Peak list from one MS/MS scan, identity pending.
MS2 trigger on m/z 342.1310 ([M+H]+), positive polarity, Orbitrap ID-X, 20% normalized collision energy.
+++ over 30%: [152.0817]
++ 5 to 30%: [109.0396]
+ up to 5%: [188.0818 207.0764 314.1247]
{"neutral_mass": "341.1236", "fragments": "152.0817 C7H10N3O+; 109.0396 C5H5N2O+", "formula": "C15H15N7O3", "rdbe": "12", "smiles": "Cn1cc(C(=O)NCCn2cc(-c3ccc(C(=O)O)cn3)nn2)cn1"}
